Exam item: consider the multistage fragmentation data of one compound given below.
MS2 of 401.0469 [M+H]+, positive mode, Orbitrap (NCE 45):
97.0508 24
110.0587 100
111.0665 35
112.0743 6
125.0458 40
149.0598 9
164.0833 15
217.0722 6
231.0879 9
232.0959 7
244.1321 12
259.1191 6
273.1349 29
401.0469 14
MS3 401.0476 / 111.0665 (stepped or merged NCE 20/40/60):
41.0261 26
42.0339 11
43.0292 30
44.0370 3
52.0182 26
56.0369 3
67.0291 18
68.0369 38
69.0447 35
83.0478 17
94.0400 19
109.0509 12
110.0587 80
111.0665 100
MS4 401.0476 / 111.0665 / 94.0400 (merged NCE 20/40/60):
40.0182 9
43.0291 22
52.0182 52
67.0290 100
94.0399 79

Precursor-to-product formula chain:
C14H18IN4O2+, minus C10H11IO2 gives C4H7N4+, minus H3N gives C4H4N3+
Question: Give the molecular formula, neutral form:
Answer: C14H17IN4O2
Question: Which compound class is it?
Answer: Organic oxygen compounds > Organooxygen compounds > Ethers
Question: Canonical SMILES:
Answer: COc1cc(C(C)C)c(Oc2cnc(N)nc2N)cc1I
